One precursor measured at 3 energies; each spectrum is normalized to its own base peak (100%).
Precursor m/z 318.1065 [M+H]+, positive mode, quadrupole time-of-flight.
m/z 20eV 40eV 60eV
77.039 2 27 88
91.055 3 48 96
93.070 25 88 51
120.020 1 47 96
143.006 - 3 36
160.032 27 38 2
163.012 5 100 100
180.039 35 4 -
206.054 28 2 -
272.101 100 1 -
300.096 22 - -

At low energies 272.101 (C12H13F3N3O+) dominates the spectrum; 163.012 (C5H2F3N2O+) does so at high energies.
fragments	300.096 C13H13F3N3O2+; 272.101 C12H13F3N3O+; 206.054 C7H7F3N3O+; 180.039 C5H5F3N3O+; 163.012 C5H2F3N2O+; 120.020 C5H2N3O+; 93.070 C7H9+; 91.055 C7H7+
formula	C13H14F3N3O3
smiles	O=C(NC1CC2CC(C(=O)O)CC21)c1[nH]ncc1C(F)(F)F
name	rac-(1R,5R,6S)-6-[4-(trifluoromethyl)-1H-pyrazole-5-amido]bicyclo[3.2.0]heptane-3-carboxylic acid
